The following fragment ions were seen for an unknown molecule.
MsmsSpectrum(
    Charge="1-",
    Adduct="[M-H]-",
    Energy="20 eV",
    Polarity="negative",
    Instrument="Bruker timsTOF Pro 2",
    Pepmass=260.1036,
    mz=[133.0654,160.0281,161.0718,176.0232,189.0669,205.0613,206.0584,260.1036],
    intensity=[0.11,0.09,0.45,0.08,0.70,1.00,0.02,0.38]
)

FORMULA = C13H15N3O3
SMILES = CCOc1cccc(C(=O)Nc2nonc2CC)c1
NAME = 3-ethoxy-N-(4-ethyl-1,2,5-oxadiazol-3-yl)benzamide
